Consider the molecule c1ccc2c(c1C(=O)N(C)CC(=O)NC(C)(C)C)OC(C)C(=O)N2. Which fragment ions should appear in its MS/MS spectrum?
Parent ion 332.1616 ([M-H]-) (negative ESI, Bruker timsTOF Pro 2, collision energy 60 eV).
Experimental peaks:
118.0300 100
117.0217 57
134.0246 42
143.1193 42
156.0330 36
143.0254 33
144.0455 31
159.0565 27
89.0262 27
87.0564 24
134.0612 21
119.0499 20
